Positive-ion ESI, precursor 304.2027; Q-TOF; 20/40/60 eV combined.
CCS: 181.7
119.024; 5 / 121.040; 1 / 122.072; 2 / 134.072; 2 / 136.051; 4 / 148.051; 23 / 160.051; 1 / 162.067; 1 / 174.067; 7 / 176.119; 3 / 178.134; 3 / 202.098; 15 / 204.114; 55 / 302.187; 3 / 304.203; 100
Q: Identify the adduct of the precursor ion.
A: [M+H]+
Q: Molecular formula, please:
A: C17H25N3O2
Q: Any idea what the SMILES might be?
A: CCC1OCCC1C(=O)Nc1ccc(N2CCCCC2)nc1
Q: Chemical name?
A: rac-(2R,3S)-2-ethyl-N-[6-(piperidin-1-yl)pyridin-3-yl]oxolane-3-carboxamide
